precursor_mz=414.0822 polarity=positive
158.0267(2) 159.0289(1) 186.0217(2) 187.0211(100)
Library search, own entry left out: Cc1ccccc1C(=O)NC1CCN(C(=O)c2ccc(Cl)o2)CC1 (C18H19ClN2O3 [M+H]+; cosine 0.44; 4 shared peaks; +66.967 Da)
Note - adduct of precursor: [M+H]+
What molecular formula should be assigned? C21H19NO4S2
Formula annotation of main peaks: 187.0211 C11H7OS+
Any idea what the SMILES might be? COc1ccc(S(=O)(=O)C2CN(C(=O)c3ccc(-c4cccs4)cc3)C2)cc1
MS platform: Orbitrap ID-X
CE: 30% (normalized)
